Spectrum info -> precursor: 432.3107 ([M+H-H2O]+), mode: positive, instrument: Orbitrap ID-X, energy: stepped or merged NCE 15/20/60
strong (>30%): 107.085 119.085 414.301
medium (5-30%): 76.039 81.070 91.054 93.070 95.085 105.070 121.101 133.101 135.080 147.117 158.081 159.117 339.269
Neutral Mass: 449.3141
Candidate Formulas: C26H43NO5 (-0.3 ppm), C22H39F4N5 (-0.4 ppm), C21H44ClN5O3 (+1.6 ppm); 14 CHNOPSFCl formulas within 5 ppm
Formula: C26H43NO5
Class: Lipids and lipid-like molecules > Steroids and steroid derivatives > Bile acids, alcohols and derivatives
Smiles: CC(CCC(=O)NCC(=O)O)C1CCC2C3C(O)CC4CC(O)CCC4(C)C3CCC12C
Reported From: Homo sapiens
